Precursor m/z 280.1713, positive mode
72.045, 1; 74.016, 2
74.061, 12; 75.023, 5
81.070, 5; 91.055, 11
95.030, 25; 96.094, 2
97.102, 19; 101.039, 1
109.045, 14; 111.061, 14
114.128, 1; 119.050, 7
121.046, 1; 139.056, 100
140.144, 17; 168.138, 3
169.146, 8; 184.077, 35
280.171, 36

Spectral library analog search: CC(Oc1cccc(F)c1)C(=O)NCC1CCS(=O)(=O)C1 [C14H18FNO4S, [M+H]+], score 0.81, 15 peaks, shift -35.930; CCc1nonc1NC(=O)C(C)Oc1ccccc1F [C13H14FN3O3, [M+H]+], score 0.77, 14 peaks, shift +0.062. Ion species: [M+H]+. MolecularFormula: C16H22FNO2. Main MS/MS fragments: 184.077 C9H11FNO2+; 140.144 C9H18N+; 139.056 C8H8FO+; 97.102 C7H13+; 95.030 C6H4F+. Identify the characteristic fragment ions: 109.045 = fluorobenzyl. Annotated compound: 2-(4-fluorophenoxy)-N-(2-methylcyclohexyl)propanamide. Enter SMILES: c1cc(OC(C)C(=O)NC2CCCCC2C)ccc1F. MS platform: Bruker timsTOF Pro 2. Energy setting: 20/40/60 eV combined. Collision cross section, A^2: 169.1.
